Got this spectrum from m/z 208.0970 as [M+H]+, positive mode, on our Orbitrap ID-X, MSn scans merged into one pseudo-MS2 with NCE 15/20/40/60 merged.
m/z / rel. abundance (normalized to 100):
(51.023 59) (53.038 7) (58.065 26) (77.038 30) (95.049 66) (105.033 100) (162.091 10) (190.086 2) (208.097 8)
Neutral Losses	CH2O2 (formic acid (or H2O + CO)) to 162.091
Formula	C11H13NO3
Smiles	C(C)(C)(NC(=O)c1ccccc1)C(=O)O
Name	N-benzoyl-2-methylalanine
